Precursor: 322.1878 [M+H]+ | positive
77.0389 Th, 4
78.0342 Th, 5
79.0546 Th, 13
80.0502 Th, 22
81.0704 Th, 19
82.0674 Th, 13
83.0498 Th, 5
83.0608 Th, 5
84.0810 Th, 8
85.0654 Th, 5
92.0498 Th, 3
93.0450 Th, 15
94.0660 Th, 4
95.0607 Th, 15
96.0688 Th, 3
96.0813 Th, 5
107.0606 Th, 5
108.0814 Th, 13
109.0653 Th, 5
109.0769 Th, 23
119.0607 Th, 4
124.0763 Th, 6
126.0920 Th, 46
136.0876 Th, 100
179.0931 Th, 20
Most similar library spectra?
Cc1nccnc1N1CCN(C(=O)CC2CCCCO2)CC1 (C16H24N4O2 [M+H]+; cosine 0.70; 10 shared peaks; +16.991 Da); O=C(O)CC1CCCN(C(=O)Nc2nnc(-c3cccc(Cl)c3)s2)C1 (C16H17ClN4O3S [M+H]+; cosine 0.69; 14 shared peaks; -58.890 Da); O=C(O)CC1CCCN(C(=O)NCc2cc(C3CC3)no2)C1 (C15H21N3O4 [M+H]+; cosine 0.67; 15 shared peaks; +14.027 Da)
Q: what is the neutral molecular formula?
C15H23N5O3
Interpreted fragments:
179.0931 C8H11N4O+; 136.0876 C7H10N3+; 126.0920 C7H12NO+; 109.0769 C6H9N2+; 95.0607 C5H7N2+; 93.0450 C5H5N2+; 81.0704 C6H9+; 80.0502 C5H6N+
Predicted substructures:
carboxylic acid, urea, piperidine, pyrimidine
Enter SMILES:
c1(CNC(=O)N2CCCC(CC(=O)O)C2)ccnc(N(C)C)n1
Which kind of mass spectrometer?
Bruker timsTOF Pro 2
CE:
60 eV
CCS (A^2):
174.4
